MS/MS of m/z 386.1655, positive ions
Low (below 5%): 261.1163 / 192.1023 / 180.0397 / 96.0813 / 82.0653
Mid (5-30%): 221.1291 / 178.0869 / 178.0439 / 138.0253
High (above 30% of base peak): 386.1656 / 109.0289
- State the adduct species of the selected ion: [M+H]+
- Neutral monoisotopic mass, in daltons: 385.1572
- Proposed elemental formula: C19H23N5O2S
- Propose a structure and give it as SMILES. c1(-c2cnn(C)c2)csc(CN2CCC(NC(=O)c3ccoc3C)CC2)n1
- MS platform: Bruker timsTOF Pro 2
- Which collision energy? 20/40/60 eV combined
- Collision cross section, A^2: 193.8
